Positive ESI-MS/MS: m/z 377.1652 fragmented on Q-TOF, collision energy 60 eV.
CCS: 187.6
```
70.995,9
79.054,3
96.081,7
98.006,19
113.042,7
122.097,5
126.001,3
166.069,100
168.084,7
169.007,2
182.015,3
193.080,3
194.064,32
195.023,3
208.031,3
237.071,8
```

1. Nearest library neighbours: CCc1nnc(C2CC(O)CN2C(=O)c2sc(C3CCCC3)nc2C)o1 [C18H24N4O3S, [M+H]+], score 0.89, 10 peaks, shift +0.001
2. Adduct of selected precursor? [M+H]+
3. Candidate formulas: C18H24N4O3S (+2.7 ppm), C17H26ClF5O (-3.5 ppm), C17H29Cl2F3O (+8.4 ppm), C12H29ClN4O5S (+8.5 ppm), C14H26F2O9 (+9.1 ppm); 99 CHNOPSFCl formulas within 10 ppm
4. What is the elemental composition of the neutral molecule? C18H24N4O3S
5. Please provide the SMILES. COC1CC(c2nnc(C)o2)N(C(=O)c2sc(C3CCCC3)nc2C)C1
